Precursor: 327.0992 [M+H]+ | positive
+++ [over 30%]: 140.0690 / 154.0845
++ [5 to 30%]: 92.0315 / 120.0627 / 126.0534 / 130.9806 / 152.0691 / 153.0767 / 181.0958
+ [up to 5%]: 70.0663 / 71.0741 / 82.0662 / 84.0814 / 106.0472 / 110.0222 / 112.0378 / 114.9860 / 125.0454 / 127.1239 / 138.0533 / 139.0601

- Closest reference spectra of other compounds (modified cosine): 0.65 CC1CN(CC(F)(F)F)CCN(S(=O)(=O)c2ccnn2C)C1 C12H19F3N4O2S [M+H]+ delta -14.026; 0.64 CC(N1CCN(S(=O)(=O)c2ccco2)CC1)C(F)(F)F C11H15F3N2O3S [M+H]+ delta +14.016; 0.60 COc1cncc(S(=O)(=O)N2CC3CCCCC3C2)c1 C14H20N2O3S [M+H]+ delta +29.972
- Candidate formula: C12H17F3N2O3S
- formula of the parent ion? C12H18F3N2O3S+
- Note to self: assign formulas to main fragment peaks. 181.0958 C7H12F3N2+, 154.0845 C6H11F3N+, 140.0690 C5H9F3N+
- m/z 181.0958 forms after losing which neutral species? C5H6O3S
- Structure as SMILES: CC1CN(S(=O)(=O)c2ccoc2)CC(C)N1CC(F)(F)F
- Identified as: (2R,6S)-4-(furan-3-sulfonyl)-2,6-dimethyl-1-(2,2,2-trifluoroethyl)piperazine
- Which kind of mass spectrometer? Bruker timsTOF Pro 2
- Collision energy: 40 eV
- Collision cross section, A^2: 161.0
